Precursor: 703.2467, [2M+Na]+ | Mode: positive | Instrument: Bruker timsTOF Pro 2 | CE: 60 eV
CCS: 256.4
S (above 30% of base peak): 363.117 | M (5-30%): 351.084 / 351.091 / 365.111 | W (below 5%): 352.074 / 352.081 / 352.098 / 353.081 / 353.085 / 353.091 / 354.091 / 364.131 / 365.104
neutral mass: 340.1279
formula: C16H24N2O2S2
precursor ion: C32H48N4NaO4S4+
